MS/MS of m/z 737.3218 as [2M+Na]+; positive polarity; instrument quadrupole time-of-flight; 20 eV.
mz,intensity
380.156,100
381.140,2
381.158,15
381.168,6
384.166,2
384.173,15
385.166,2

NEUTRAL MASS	357.1664
FORMULA	C17H22F3N3O2
PRECURSOR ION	C34H44F6N6NaO4+
